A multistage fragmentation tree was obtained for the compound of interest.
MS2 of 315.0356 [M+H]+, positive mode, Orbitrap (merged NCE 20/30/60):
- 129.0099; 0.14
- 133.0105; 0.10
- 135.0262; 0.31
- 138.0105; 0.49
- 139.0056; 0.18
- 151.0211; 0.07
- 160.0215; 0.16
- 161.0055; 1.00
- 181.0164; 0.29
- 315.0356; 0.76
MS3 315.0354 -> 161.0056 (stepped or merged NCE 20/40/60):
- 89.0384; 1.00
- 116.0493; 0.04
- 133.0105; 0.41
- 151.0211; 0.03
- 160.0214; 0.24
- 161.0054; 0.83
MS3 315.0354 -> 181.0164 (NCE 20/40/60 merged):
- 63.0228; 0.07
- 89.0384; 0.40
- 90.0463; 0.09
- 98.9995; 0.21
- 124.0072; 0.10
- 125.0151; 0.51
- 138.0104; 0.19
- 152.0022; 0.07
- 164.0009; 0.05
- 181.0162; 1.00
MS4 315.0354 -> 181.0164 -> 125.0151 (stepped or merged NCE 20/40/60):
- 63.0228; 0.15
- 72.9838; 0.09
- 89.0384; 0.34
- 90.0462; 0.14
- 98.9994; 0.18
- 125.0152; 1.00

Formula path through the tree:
C16H12ClN2OS+ -(C7H7ClN2)-> C9H5OS+
C16H12ClN2OS+ -(C8H6S)-> C8H6ClN2O+ -(CN2O)-> C7H6Cl+
{"formula": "C16H11ClN2OS", "smiles": "O=C(NN=Cc1cccc(Cl)c1)c1csc2ccccc12"}
